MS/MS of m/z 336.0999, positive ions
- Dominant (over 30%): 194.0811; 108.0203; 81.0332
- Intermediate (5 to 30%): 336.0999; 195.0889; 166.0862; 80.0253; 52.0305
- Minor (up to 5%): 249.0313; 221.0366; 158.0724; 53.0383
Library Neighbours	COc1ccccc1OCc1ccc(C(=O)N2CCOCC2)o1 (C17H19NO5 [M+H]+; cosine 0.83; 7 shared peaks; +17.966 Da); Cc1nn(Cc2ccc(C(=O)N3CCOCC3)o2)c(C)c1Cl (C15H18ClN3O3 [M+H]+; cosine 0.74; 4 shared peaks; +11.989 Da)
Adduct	[M+H]+
Neutral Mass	335.0924
Formula	C17H18ClNO4
Fragments	249.0313 C13H10ClO3+; 221.0366 C12H10ClO2+; 195.0889 C10H13NO3+; 194.0811 C10H12NO3+; 166.0862 C9H12NO2+; 81.0332 C5H5O+; 52.0305 C4H4+
Neutral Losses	C4H9NO (morpholine) to 249.0313
Smiles	Cc1cc(OCc2ccc(C(=O)N3CCOCC3)o2)ccc1Cl
Instrument	Orbitrap ID-X
Collision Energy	NCE 20/30/60 merged
